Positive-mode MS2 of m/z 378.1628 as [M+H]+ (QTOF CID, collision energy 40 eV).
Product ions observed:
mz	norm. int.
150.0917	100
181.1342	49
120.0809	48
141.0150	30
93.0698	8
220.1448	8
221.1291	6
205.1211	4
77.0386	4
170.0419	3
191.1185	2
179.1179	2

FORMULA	C19H21F2N3O3
NAME	2-[(3,5-difluorophenyl)formamido]-N-[(4-methoxy-3,5-dimethylpyridin-2-yl)methyl]-N-methylacetamide
SMILES	COc1c(C)cnc(CN(C)C(=O)CNC(=O)c2cc(F)cc(F)c2)c1C
